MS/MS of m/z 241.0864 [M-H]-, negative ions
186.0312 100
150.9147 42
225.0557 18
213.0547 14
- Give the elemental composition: C15H14O3
- Fragment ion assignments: 225.0557 C14H9O3-; 213.0547 C13H9O3-; 186.0312 C11H6O3-
- Losses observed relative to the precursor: C2H4 (ethylene) to 213.0547
- Class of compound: Benzenoids > Naphthalenes > Naphthoquinones
- Resolved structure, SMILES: CC(C)=CCC1=C(O)c2ccccc2C(=O)C1=O
- Molecule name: lapachol
- Taxa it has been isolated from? Tabebuia rosea, Handroanthus impetiginosus, Tectona grandis, Newbouldia laevis, among others
- Instrument: Orbitrap ID-X
- CE: NCE 60
